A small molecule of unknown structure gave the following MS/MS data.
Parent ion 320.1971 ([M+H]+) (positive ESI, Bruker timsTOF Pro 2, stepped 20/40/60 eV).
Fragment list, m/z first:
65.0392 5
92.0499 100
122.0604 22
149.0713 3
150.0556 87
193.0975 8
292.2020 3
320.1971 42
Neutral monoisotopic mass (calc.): 319.1896. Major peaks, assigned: 193.0975 C10H13N2O2+, 150.0556 C8H8NO2+, 149.0713 C8H9N2O+, 122.0604 C7H8NO+, 92.0499 C6H6N+, 65.0392 C5H5+. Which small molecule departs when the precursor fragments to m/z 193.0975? C7H13NO. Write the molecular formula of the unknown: C17H25N3O3. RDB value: 7. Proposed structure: COc1cc(C)cnc1C(=O)N1CCN(CC(C)C)C(=O)C1C.
